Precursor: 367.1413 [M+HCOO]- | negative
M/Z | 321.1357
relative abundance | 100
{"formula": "C18H18N4O2", "groups": "amide, benzene ring, pyrazole", "smiles": "Cc1cccc(C)c1NC(=O)CNC(=O)c1ccc2[nH]ncc2c1", "instrument": "Orbitrap ID-X", "collision_energy": "15% (normalized)"}
